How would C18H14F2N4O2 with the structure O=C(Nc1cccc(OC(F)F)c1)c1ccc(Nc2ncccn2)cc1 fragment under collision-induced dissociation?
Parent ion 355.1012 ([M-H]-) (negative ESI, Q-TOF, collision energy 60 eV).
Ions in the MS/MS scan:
TALL (above 30% of base peak): m/z 90.0358, 116.0136 [C7H2NO-], 117.0466, 134.0244 [C7H4NO2-], 169.0648, 170.0714 [C10H8N3-], 237.0785
MEDIUM (5-30%): m/z 94.0402 [C4H4N3-], 108.0462, 136.0216, 195.0683, 197.0613 [C13H9O2-], 205.0652, 210.0807, 234.0679, 287.0955
